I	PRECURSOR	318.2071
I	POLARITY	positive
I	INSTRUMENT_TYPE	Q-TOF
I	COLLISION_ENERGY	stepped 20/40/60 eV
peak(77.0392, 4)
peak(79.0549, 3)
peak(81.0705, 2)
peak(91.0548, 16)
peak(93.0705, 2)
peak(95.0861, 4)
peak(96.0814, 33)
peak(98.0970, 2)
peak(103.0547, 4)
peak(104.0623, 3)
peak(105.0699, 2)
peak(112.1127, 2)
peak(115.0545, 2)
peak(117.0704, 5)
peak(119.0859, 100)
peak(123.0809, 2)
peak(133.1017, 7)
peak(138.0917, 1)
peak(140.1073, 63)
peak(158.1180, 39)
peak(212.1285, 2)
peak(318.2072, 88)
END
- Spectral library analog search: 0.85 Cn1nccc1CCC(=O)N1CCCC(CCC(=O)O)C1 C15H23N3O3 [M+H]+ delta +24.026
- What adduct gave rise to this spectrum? [M+H]+
- Formulas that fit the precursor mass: C19H27NO3 (+2.3 ppm), C17H29F2NS (+3.0 ppm), C9H25F2N7O3 (+3.6 ppm), C13H28N5O2P (+5.6 ppm), C14H25F2N5O (-9.1 ppm); 12 CHNOPSFCl formulas within 10 ppm
- What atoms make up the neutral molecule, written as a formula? C19H27NO3
- Any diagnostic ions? 91.0548 = benzyl/tropylium; 77.0392 = phenyl
- Top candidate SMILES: Cc1ccc(CCC(=O)N2CCCC(CC(=O)O)CC2)c(C)c1
